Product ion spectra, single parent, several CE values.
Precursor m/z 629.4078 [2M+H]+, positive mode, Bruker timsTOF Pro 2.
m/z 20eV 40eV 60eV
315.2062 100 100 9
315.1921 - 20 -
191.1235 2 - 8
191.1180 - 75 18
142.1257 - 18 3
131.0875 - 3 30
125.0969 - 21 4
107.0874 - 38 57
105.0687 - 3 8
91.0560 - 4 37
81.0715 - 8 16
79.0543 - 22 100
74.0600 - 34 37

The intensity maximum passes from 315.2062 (C19H27N2O2+) at low energy to 79.0543 (C6H7+) at high energy.
fragments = 315.2062 C19H27N2O2+, 191.1180 C11H15N2O+, 131.0875 C10H11+, 125.0969 C8H13O+, 107.0874 C8H11+, 91.0560 C7H7+, 81.0715 C6H9+, 79.0543 C6H7+
formula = C19H26N2O2
smiles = O=C(NCc1ccc2c(c1)CCC2)NC1CCOC(C2CC2)C1
